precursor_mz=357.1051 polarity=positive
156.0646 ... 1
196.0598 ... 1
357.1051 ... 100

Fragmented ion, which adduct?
[M+H]+
Which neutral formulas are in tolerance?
C16H15F3N2O4 (-1.6 ppm), C11H21N2O9P (-1.8 ppm), C9H21ClF3N4O3P (-3.8 ppm), C10H20ClF3N2O6 (+4.6 ppm), C13H25ClN2O3S2 (-4.7 ppm); 57 CHNOPSFCl formulas within 5 ppm
Formula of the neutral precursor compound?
C16H15F3N2O4
List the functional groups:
amide, alcohol, methoxy, benzene ring, pyridine, trifluoromethyl
Putative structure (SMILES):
COc1cn(CC(=O)Nc2cccc(C(F)(F)F)c2)c(CO)cc1=O
Instrument:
Orbitrap ID-X
Collision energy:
NCE 20%
